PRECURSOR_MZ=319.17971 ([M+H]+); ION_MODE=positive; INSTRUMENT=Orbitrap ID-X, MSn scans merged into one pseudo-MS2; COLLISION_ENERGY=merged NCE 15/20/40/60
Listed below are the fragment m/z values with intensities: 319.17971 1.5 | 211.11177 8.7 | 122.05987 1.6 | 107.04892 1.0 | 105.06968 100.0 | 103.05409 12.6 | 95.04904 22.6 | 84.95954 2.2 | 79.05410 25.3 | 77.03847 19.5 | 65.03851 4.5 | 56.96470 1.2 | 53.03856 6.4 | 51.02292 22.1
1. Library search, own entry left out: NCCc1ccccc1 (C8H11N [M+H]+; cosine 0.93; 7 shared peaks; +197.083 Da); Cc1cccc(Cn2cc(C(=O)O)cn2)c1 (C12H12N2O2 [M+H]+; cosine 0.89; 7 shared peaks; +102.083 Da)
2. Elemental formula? C21H22N2O
3. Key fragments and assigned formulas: 211.11177 C15H15O+, 105.06968 C8H9+, 103.05409 C8H7+, 95.04904 C6H7O+, 79.05410 C6H7+, 77.03847 C6H5+, 65.03851 C5H5+
4. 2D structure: Cc1ccc(COc2ccc(CNCc3cccnc3)cc2)cc1
5. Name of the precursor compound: 1-{4-[(4-methylbenzyl)oxy]phenyl}-N-(pyridin-3-ylmethyl)methanamine
